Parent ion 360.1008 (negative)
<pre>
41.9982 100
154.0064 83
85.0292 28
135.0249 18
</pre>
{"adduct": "[M-H]-", "formula": "C19H20ClNO4", "name": "bezafibrate", "smiles": "CC(C)(Oc1ccc(CCNC(=O)c2ccc(Cl)cc2)cc1)C(=O)O", "instrument": "Orbitrap ID-X", "collision_energy": "60% (normalized)"}
